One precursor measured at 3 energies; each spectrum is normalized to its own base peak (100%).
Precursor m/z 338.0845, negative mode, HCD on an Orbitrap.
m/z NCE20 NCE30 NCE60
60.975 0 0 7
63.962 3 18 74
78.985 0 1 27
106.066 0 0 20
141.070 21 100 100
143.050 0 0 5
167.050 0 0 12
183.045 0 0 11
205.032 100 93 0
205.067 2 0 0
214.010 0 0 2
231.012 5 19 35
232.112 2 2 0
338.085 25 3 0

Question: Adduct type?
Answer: [M-H]-
Question: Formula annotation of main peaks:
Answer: 231.012 C12H7O3S-; 205.032 C11H9O2S-; 106.066 C7H8N-; 78.985 CH3O2S-; 63.962 O2S-
Question: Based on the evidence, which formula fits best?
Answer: C19H17NO3S
Question: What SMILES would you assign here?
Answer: S(=O)(=O)(CC(=O)Nc1cccc(C)c1)c1ccc2ccccc2c1
